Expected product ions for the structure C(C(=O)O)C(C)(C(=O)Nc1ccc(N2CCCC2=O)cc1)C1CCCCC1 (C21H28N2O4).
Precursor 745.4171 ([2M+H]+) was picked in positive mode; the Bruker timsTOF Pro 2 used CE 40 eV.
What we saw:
177.1026	365
327.2079	369
355.2028	999
373.2118	495
Collision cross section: 278.8
